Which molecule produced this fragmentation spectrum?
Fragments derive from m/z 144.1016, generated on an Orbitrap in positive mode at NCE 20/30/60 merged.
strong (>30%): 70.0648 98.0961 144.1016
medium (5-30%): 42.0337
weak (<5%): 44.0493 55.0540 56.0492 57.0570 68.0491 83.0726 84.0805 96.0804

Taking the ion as [M+H]+, the neutral mass is 144.1016 - 1.0073 = 143.0943 Da.
One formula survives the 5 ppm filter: C7H13NO2, -2.1 ppm off, RDBE 2.
Breaking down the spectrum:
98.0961 C6H12N+, loss of formic acid (or H2O + CO) (CH2O2)
70.0648 C4H8N+, loss of C3H6O2 (methyl acetate or propionic acid)
42.0337 C2H4N+, loss of C5H10O2
Likely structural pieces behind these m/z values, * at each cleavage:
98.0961 *C1CCCCN1C
70.0648 *CCCN(*)C
Which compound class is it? Organic acids and derivatives > Carboxylic acids and derivatives
Has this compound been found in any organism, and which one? Erythrochiton brasiliensis
Verdict: 1-Methylpiperidine-2-carboxylic acid, formula C7H13NO2, SMILES CN1CCCCC1C(=O)O.
